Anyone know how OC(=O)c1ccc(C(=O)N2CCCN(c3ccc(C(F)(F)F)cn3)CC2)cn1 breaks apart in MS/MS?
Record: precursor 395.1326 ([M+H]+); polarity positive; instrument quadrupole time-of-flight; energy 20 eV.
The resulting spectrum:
big peaks (> 30 %)	375.1268
mid-size peaks (5–30 %)	331.1375,355.1206,395.1334
small peaks (≤ 5 %)	311.1311,377.1231
